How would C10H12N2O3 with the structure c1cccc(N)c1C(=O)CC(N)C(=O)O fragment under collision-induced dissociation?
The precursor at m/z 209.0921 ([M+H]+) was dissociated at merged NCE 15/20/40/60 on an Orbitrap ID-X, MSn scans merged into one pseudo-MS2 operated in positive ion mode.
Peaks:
# large (> 30 %)
146.0598,94.0649,192.0655,104.0493,51.0229,77.0385,91.0540,118.0649
# medium (5–30 %)
174.0549,136.0755,132.0442,150.0548,120.0441,95.0490,74.0233,92.0492
